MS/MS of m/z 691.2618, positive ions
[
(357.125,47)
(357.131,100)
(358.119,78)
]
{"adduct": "[2M+Na]+", "formula": "C17H22N2O3S", "instrument": "Bruker timsTOF Pro 2", "collision_energy": "40 eV", "ccs": "245.8"}
